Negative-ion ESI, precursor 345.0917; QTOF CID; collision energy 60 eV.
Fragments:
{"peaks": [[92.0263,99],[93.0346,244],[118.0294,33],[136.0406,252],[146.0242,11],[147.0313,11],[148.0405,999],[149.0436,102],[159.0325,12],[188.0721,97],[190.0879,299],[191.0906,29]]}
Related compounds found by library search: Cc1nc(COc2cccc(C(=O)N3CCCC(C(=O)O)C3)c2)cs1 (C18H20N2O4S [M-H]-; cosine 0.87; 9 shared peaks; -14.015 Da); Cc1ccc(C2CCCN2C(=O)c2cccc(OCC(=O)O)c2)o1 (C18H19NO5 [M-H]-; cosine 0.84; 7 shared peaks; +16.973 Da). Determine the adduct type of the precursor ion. [M-H]-. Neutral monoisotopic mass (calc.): 346.0987. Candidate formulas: C17H18N2O4S (+0.7 ppm), C11H24Cl2N4O2S (-2.1 ppm), C13H14N8O2S (+8.5 ppm); 92 CHNOPSFCl formulas within 10 ppm. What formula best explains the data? C17H18N2O4S. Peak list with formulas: 190.0879 C11H12NO2-, 188.0721 C11H10NO2-, 148.0405 C8H6NO2-, 136.0406 C7H6NO2-, 118.0294 C7H4NO-, 93.0346 C6H5O-, 92.0263 C6H4O-. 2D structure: Cc1nc(COc2cccc(C(=O)N3CCC(C(=O)O)C3)c2)cs1. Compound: 1-{3-[(2-methyl-1,3-thiazol-4-yl)methoxy]benzoyl}pyrrolidine-3-carboxylic acid.
